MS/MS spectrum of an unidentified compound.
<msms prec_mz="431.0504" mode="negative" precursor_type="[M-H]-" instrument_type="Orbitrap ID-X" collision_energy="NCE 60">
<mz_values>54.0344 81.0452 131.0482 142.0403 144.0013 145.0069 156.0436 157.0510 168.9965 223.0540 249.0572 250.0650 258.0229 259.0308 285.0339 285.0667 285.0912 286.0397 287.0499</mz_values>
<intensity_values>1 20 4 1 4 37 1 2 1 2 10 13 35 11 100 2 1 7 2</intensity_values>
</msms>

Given [M-H]-, one obtains M = 431.0504 + 1.0073 = 432.0577 Da.
A 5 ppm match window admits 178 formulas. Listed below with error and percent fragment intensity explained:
C13H11F3N8O4S +0.2 ppm, 100%
C11H13F5N8OS2 +0.7 ppm, 100%
C18H14ClFN6O2S +1.2 ppm, 100%
C13H11F3N8O4S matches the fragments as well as C18H14ClFN6O2S; still, the formula is C18H14ClFN6O2S (+1.2 ppm, RDBE 14).
Here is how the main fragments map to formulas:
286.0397 C12H8N5O2S-, loss of C6H5ClFN
81.0452 C4H5N2-, loss of C14H8ClFN4O2S
Here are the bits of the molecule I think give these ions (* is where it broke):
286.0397 *c1nc2ccccc2nc1NS(=O)(=O)c1cnn(C)c1
81.0452 *c1cnn(C)c1
All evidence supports C18H14ClFN6O2S with the connectivity Cn1cc(S(=O)(=O)Nc2nc3ccccc3nc2Nc2ccc(F)c(Cl)c2)cn1.
